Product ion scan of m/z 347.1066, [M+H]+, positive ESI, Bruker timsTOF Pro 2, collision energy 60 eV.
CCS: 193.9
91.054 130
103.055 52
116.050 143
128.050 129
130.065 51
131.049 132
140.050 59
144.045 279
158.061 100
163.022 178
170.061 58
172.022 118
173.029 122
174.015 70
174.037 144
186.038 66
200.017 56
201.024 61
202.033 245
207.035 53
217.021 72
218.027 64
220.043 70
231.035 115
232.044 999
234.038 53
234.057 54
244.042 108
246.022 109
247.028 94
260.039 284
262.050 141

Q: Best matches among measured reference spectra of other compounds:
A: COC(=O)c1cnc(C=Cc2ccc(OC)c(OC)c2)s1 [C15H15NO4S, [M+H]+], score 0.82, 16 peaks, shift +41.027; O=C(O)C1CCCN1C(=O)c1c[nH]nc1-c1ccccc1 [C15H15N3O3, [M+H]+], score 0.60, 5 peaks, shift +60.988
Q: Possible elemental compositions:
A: C17H18N2O4S (+1.7 ppm), C14H22ClF3O2S (+3.5 ppm), C15H21ClFN2O2P (-5.8 ppm); 93 CHNOPSFCl formulas within 10 ppm
Q: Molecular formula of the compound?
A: C17H18N2O4S
Q: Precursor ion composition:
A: C17H19N2O4S+
Q: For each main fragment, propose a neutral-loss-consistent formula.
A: 260.039 C13H10NO3S+, 232.044 C12H10NO2S+, 202.033 C11H8NOS+, 174.037 C10H8NS+, 144.045 C9H6NO+
Q: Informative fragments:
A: 91.054 = benzyl/tropylium
Q: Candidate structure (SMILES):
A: CCNC(=O)COc1ccc(C=Cc2ncc(C(=O)OC)s2)cc1
Q: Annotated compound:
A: methyl 2-(2-{4-[(ethylcarbamoyl)methoxy]phenyl}ethenyl)-1,3-thiazole-5-carboxylate
